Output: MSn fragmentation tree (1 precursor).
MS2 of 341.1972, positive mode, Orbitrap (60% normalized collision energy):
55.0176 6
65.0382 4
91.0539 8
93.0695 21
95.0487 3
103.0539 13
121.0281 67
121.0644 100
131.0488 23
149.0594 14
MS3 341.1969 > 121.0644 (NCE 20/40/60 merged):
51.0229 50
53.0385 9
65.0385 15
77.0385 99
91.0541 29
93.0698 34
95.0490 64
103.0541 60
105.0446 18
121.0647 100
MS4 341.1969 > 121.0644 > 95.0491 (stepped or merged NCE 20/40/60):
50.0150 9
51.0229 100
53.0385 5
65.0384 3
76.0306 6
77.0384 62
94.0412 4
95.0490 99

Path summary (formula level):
C19H25N4O2+ -(C11H16N4O)-> C8H9O+ -(C2H2)-> C6H7O+
{"adduct": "[M+H]+", "formula": "C19H24N4O2", "name": "4-(5-CYCLOPROPYL-4H-1,2,4-TRIAZOL-3-YL)-1-(2-ETHOXYBENZOYL)PIPERIDINE", "smiles": "CCOc1ccccc1C(=O)N1CCC(c2nc(C3CC3)n[nH]2)CC1"}
